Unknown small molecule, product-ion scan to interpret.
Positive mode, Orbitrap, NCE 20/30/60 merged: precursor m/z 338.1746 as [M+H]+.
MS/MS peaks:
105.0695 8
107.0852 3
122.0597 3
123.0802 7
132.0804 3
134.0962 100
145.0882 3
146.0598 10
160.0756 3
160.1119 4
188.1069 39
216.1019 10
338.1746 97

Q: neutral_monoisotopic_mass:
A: 337.1678
Q: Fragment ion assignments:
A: 216.1019 C13H14NO2+, 188.1069 C12H14NO+, 134.0962 C9H12N+
Q: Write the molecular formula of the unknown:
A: C21H23NO3
Q: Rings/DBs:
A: 11
Q: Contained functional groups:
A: ester, lactam, benzene ring
Q: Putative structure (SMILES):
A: Cc1ccc(N2CC(C(=O)Oc3cc(C)ccc3C)CC2=O)c(C)c1
Q: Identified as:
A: 2,5-dimethylphenyl 1-(2,4-dimethylphenyl)-5-oxo-3-pyrrolidinecarboxylate
